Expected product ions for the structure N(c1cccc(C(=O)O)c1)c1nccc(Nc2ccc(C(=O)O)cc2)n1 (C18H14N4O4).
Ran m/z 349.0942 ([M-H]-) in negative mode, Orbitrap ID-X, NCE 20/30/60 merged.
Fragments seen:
strong (>30%): 117.0451 261.1127 [C16H13N4-] 305.1024 [C17H13N4O2-] 349.0920 [C18H13N4O4-]
medium (5-30%): 185.0824
weak (<5%): 67.0296 92.0248 [C4H2N3-] 161.0347
